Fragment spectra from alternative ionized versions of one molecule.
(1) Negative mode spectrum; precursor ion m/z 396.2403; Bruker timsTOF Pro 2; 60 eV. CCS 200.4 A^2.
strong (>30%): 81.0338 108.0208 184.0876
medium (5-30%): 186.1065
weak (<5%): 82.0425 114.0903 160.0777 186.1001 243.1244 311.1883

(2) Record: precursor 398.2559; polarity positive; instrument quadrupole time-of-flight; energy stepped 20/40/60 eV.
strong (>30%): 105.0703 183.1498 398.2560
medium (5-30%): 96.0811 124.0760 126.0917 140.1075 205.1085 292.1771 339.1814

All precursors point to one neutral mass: 397.2476 from 396.2403 as [M-H]-; 397.2486 from 398.2559 as [M+H]+.
1. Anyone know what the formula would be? C22H31N5O2
2. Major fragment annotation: from the [M+H]+ precursor, 339.1814 C19H23N4O2+, 183.1498 C10H19N2O+, 126.0917 C7H12NO+, 105.0703 C8H9+, 96.0811 C6H10N+
3. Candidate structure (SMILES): Cc1cccc(Cn2[nH]ccc2=NC(=O)CN2CCC(C(=O)NC(C)C)CC2)c1
